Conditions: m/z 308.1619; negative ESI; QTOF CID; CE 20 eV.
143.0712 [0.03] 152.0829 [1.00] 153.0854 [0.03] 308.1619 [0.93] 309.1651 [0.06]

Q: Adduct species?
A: [M-H]-
Q: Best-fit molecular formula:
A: C15H23N3O4
Q: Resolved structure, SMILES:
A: COCc1nc(C)cc(NCC(C(=O)O)C2CCOCC2)n1
